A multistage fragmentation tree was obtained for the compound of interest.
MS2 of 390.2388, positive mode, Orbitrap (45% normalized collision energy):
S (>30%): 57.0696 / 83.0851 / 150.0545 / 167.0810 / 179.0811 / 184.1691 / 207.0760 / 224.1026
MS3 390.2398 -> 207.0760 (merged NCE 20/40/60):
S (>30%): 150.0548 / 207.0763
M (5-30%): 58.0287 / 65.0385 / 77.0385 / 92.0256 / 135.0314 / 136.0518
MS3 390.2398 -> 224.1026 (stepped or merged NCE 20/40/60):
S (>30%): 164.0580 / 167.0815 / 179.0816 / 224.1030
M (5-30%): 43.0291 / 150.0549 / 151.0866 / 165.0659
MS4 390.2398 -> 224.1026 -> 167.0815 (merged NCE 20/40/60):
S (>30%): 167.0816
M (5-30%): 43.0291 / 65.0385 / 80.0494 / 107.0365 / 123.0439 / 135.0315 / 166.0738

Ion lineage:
C21H32N3O4+ -(C11H21NO)-> C10H11N2O3+
C21H32N3O4+ -(C11H18O)-> C10H14N3O3+ -(C2H3NO)-> C8H11N2O2+
Precursor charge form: [M+H]+
Formula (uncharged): C21H31N3O4
Translate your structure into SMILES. COc1cc(C=NNC(=O)C2CCC(C(C)(C)C)CC2)ccc1OCC(N)=O
